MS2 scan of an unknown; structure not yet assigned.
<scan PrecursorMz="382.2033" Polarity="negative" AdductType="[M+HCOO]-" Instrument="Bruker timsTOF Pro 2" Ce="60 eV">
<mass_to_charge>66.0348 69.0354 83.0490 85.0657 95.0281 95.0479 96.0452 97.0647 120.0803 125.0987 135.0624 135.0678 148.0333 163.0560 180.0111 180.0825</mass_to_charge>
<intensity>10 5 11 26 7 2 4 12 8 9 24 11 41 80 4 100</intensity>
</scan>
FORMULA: C19H28FNO3
SMILES: CC(CC(=O)NCC(C)(C)C1(O)CCOCC1)c1ccc(F)cc1
